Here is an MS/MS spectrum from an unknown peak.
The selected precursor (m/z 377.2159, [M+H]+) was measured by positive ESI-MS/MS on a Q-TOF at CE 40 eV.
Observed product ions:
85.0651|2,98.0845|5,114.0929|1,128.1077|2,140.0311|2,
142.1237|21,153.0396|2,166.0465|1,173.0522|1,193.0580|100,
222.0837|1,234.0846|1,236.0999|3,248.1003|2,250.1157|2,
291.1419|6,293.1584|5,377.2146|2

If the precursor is [M+H]+, then M = 377.2159 - 1.0073 = 376.2086 Da.
Candidates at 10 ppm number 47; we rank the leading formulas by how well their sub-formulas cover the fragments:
C15H24N10O2 +0.7 ppm, 100%
C20H26F2N4O +3.1 ppm, 100%
C14H28N6O6 +4.2 ppm, 100%
Fragments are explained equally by C20H26F2N4O and C15H24N10O2; identified formula C20H26F2N4O (+3.1 ppm, RDBE 9).
Candidate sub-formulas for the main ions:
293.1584 C15H19F2N4+, loss of C5H8O
291.1419 C15H17F2N4+, loss of C5H10O
236.0999 C12H12F2N3+, loss of C8H15NO
193.0580 C10H7F2N2+, loss of C10H20N2O
142.1237 C8H16NO+, loss of C12H11F2N3
98.0845 C5H10N2+, loss of C15H17F2N2O
Q: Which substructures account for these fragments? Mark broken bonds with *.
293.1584 *N1CCCN(Cc2ccn(-c3c(F)cccc3F)n2)CC1
291.1419 *N1CCCN(Cc2ccn(-c3c(F)cccc3F)n2)CC1
193.0580 *Cc1ccn(-c2c(F)cccc2F)n1
98.0845 *N1CCCN(*)CC1
Annotation: C(c1ccn(-c2c(F)cccc2F)n1)N1CCCN(C(=O)C(C)(C)C)CC1, C20H26F2N4O
